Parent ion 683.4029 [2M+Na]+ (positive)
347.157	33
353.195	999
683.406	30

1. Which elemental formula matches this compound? C18H26N4O2
2. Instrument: Bruker timsTOF Pro 2
3. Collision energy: 20 eV
4. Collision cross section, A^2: 259.5
